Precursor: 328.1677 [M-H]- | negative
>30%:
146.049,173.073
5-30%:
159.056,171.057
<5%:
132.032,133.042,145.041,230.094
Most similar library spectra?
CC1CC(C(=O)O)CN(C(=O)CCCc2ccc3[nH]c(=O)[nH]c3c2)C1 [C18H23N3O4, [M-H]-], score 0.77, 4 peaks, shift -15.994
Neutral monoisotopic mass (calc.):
329.1739
Formula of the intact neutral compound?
C18H23N3O3
m/z 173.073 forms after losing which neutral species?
C8H13NO2
What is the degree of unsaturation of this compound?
9
Structure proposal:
C(CC(=O)N1CC(C2CCOC2)C1)Cc1ccc2[nH]c(=O)[nH]c2c1
Which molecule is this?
5-{4-oxo-4-[3-(oxolan-3-yl)azetidin-1-yl]butyl}-2,3-dihydro-1H-1,3-benzodiazol-2-one
Instrument:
Bruker timsTOF Pro 2
Which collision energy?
60 eV
CCS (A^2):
176.0
